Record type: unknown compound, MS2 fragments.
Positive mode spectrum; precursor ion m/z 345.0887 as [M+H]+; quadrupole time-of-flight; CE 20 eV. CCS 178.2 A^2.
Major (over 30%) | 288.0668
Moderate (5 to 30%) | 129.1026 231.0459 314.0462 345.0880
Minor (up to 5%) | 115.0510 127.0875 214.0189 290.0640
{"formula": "C14H18Cl2N4O2", "smiles": "CNC(=O)NCC(=O)NC1CCN(c2ccc(Cl)cc2Cl)C1", "name": "N-[1-(2,4-dichlorophenyl)pyrrolidin-3-yl]-2-[(methylcarbamoyl)amino]acetamide"}
